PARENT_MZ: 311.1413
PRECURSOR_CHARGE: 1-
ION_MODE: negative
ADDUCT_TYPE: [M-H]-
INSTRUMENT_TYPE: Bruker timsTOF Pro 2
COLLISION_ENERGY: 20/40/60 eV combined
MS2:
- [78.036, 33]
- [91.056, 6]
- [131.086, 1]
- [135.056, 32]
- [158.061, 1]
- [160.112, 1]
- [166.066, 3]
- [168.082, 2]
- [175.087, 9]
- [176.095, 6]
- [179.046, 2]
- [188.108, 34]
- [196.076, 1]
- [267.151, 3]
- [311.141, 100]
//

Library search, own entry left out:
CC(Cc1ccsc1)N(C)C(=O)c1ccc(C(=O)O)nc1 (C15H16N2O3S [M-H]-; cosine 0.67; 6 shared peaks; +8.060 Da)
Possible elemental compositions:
C11H20N8OS (+1.6 ppm), C18H20N2O3 (+3.8 ppm), C16H17FN6 (-4.2 ppm), C13H26FO5P (-5.2 ppm); 36 CHNOPSFCl formulas within 10 ppm
Elemental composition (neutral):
C18H20N2O3
Which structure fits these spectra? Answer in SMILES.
CCC(Cc1ccccc1)N(C)C(=O)c1ccnc(C(=O)O)c1
